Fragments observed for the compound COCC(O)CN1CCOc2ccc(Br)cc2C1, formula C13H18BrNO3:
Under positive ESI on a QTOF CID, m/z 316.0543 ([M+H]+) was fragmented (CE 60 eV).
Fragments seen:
strong (>30%): 78.0472 82.0659 91.0549 100.0771 132.0580 133.0648 160.0767 184.9600
medium (5-30%): 74.0617 89.0387 98.0605 104.0625 105.0704 106.0425 131.0496 132.1036 134.0747 156.9644 168.9647 240.0033
